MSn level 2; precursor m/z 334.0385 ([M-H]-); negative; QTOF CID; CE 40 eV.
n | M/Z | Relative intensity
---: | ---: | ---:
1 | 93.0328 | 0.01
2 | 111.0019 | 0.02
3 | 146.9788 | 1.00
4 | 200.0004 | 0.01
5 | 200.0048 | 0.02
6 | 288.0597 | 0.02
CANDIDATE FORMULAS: C12H11F2NO8 (+1.5 ppm), C15H13NO6S (-1.7 ppm), C14H6ClN9 (+6.9 ppm), C10H19ClFNO4S2 (+8.9 ppm), C11H13NO11 (-9.2 ppm); 90 CHNOPSFCl formulas within 10 ppm
FORMULA: C15H13NO6S
PRECURSOR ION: C15H12NO6S-
FRAGMENTS: 146.9788 C7HNOS-
RDBE: 10
GROUPS: carboxylic acid, sulfonamide, benzene ring
SMILES: c1c(S(=O)(=O)NCc2cccc(C(=O)O)c2)ccc2c1OCO2
